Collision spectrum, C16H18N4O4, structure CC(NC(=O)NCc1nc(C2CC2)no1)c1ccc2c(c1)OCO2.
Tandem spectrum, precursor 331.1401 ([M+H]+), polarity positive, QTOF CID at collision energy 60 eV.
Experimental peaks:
91.0548   100 <C7H7+> | 119.0497   39 <C8H7O+> | 149.0600   28 <C9H9O2+>
Ion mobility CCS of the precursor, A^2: 240.1
